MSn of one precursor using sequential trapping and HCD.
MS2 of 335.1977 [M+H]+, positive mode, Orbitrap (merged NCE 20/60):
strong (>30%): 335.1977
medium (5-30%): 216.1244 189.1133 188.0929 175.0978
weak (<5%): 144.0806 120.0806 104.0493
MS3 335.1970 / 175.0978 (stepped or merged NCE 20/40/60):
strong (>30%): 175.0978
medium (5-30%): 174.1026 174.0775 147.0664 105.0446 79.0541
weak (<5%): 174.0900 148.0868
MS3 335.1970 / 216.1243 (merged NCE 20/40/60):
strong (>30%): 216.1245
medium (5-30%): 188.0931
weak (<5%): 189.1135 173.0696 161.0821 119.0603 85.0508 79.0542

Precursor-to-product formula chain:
C19H23N6+, minus C10H12N2 gives C9H11N4+
C19H23N6+, minus C8H9N gives C11H14N5+
Formula: C19H22N6
Please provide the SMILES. c1ccc(N2CCN(c3c4c(nc5ncnn35)CCCC4)CC2)cc1
